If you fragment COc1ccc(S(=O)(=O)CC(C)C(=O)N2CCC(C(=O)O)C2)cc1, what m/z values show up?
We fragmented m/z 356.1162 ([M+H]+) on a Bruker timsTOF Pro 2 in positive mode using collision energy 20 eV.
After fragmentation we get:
116.0707|9
155.0163|100
241.0525|40
356.1166|43
CCS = 180.9
